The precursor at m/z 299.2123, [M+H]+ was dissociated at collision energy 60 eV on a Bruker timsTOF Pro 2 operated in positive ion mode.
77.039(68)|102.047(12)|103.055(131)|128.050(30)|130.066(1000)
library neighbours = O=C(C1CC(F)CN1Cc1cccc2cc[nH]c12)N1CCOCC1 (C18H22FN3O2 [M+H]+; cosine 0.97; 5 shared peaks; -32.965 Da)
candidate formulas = C19H26N2O (+1.7 ppm), C17H31O2P (-3.8 ppm), C18H31ClO (-4.4 ppm); 11 CHNOPSFCl formulas within 10 ppm
formula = C19H26N2O
precursor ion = C19H27N2O+
fragments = 130.066 C9H8N+, 128.050 C9H6N+, 77.039 C6H5+
smiles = C1CCC(CN(C)C(=O)CCc2ccc3[nH]ccc3c2)CC1
